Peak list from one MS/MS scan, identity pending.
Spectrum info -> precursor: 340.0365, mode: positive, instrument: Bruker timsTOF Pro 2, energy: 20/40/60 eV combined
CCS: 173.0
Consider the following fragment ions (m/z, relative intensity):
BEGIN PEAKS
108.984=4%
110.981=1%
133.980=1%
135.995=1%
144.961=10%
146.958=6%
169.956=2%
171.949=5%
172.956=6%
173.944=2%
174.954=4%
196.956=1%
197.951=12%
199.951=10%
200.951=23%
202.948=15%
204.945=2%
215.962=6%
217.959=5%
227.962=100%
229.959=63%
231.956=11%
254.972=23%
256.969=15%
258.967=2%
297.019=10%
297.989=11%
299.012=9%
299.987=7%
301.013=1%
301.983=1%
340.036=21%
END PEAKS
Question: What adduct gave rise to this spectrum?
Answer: [M+H]+
Question: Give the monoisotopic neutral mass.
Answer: 339.0290
Question: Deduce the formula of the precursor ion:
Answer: C13H12Cl2N5O2+
Question: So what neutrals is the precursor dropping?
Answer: C3H6 (propene) to 297.989
Question: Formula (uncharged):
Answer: C13H11Cl2N5O2
Question: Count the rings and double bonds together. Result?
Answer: 10
Question: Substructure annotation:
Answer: imide; benzene ring; aryl chloride
Question: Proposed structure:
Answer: CCCn1nnnc1CN1C(=O)c2cc(Cl)c(Cl)cc2C1=O
Question: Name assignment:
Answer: 5,6-dichloro-2-[(1-propyl-1H-1,2,3,4-tetrazol-5-yl)methyl]-2,3-dihydro-1H-isoindole-1,3-dione
